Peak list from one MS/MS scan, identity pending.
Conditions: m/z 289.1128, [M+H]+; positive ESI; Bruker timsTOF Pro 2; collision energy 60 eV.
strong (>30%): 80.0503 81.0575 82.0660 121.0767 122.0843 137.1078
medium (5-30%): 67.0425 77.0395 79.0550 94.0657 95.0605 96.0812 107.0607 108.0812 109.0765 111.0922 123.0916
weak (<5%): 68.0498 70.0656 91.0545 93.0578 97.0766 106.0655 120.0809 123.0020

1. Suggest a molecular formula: C14H16N4OS
2. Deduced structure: Cc1nn(C)c(C)c1C(C)c1nc(-c2ccsc2)no1
3. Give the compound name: 3-(thiophen-3-yl)-5-[1-(1,3,5-trimethyl-1H-pyrazol-4-yl)ethyl]-1,2,4-oxadiazole
